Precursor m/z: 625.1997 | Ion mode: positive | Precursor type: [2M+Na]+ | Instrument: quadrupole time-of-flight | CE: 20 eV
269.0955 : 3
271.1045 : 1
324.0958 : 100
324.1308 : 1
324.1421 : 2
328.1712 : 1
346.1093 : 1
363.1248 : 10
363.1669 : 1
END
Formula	C15H15N3O4
